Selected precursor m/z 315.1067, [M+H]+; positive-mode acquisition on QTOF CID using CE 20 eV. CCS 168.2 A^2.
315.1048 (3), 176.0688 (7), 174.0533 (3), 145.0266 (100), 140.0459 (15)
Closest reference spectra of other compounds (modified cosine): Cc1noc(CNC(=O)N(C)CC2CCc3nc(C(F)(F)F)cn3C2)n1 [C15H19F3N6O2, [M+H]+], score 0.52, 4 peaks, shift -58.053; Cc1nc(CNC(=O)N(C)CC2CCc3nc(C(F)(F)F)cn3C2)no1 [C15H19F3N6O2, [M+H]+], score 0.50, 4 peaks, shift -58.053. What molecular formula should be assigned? C13H13F3N4O2. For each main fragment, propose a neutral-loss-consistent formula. 176.0688 C8H9F3N+; 145.0266 C7H4F3+; 140.0459 C5H6N3O2+. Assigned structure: Cc1noc(CNC(=O)N(C)Cc2cc(F)c(F)c(F)c2)n1.
